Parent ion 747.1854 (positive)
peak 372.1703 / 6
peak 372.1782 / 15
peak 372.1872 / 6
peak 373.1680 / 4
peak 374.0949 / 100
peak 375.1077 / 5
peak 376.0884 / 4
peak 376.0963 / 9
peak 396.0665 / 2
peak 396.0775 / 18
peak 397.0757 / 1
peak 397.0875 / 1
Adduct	[2M+H]+
Formula	C21H15N3O2S
Instrument	Bruker timsTOF Pro 2
Collision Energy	40 eV
Ccs	274.1
